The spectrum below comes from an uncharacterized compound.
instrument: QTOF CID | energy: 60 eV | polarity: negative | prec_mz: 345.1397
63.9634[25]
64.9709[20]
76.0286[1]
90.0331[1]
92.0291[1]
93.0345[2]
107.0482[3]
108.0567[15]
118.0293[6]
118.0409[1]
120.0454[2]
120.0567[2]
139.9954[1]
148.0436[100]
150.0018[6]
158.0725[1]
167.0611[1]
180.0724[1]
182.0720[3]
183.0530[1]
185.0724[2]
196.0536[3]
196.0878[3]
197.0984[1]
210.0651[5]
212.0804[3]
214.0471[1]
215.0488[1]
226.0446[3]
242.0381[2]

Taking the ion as [M-H]-, the neutral mass is 345.1397 + 1.0073 = 346.1470 Da.
Filtering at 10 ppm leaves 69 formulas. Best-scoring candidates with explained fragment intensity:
C14H23FN4O3S -1.5 ppm, 92%
C17H22N4O2S +1.8 ppm, 97%
C15H27N2O3PS -3.0 ppm, 97%
C16H27ClN2O2S -3.5 ppm, 90%
Equal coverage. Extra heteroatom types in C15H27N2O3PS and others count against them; C17H22N4O2S stands (+1.8 ppm, RDBE 9).
Top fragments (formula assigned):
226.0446 C12H8N3S-, loss of C5H13NO2
150.0018 C7H4NOS-, loss of C10H17N3O
148.0436 C5H10NO2S-, loss of C12H11N3
108.0567 C5H6N3-, loss of C12H15NO2S
64.9709 HO2S-, loss of C17H20N4
63.9634 O2S-, loss of C17H21N4
Fragment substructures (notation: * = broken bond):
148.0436 *S(=O)(=O)N1CCCCC1
108.0567 *Nc1cncc(C)n1
Assigned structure Cc1cncc(NCc2cccc(S(=O)(=O)N3CCCCC3)c2)n1; molecular formula C17H22N4O2S.
